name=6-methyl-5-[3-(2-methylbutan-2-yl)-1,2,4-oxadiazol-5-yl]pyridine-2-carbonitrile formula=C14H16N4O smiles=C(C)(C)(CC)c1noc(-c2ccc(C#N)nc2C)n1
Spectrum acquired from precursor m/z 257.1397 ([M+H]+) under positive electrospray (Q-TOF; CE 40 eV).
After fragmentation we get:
117.046 100
145.041 81
90.035 16
118.038 16
142.041 9
170.036 6
187.062 3
144.057 3
115.030 2
